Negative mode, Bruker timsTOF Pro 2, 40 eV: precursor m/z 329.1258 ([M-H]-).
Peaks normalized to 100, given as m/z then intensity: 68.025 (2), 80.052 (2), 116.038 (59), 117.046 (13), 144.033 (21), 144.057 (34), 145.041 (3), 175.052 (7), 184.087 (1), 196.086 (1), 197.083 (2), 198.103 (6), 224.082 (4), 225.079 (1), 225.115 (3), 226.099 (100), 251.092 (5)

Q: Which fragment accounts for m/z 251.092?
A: C14H11N4O-
Q: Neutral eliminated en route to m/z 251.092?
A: C2H6O3
Q: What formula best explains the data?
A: C16H18N4O4
Q: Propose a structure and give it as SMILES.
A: COCC1(C(=O)O)CCCN1C(=O)c1ccc(-n2cnnc2)cc1
